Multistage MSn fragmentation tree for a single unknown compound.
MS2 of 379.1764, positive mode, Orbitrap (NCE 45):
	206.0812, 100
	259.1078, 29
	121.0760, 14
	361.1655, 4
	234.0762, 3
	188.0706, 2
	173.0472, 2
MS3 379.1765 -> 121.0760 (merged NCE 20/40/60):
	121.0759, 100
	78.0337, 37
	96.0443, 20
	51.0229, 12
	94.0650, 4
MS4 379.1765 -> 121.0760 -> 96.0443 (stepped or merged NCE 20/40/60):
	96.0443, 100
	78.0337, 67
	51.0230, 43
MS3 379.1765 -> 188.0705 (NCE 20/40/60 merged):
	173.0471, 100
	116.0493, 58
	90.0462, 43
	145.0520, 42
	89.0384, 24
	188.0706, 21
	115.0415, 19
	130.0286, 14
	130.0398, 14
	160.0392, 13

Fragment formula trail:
C21H23N4O3+ -(C14H14N2O3)-> C7H9N2+
C21H23N4O3+ -(C10H13N3O)-> C11H10NO2+
ADDUCT: [M+H]+
FORMULA: C21H22N4O3
SMILES: c1(OC)cc(C(=O)N2CCN(c3ccccn3)CC2)nc2ccc(OC)cc12
